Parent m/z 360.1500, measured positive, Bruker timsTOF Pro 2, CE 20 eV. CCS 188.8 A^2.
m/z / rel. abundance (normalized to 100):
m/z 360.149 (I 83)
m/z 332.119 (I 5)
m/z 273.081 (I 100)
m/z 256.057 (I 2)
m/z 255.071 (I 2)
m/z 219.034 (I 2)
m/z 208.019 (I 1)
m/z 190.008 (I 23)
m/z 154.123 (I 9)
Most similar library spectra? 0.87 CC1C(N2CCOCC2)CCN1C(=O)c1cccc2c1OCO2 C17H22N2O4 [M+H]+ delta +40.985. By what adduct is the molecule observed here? [M+H]+. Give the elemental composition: C17H21N5O2S. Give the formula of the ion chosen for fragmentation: C17H22N5O2S+. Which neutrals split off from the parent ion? C2H4 (ethylene) to 332.119, C4H9NO (morpholine) to 273.081. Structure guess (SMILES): c1cnc(-c2nc(C(=O)N3CCC(N4CCOCC4)C3C)cs2)cn1.
